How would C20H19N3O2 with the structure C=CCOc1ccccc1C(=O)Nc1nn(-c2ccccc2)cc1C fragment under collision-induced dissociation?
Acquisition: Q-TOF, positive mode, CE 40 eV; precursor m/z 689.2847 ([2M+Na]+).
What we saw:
- 30-100%: 356.1381
- 5-30%: 183.0420; 196.0850
Collision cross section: 258.0
